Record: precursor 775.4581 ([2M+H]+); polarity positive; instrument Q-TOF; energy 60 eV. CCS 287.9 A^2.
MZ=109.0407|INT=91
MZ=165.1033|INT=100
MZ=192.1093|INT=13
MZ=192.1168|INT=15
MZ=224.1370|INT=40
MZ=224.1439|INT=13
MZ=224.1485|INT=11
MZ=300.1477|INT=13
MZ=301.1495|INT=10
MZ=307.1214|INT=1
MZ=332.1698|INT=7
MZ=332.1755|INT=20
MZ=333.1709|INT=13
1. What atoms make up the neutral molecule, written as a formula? C20H29N5O3
2. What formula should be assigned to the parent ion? C40H59N10O6+
3. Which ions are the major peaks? 332.1698 C16H22N5O3+; 165.1033 C9H13N2O+; 109.0407 C5H5N2O+
4. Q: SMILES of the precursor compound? COC1(c2nc(C3CC3)no2)CCN(C(=O)c2cn(C(C)(C)C)nc2C)CC1
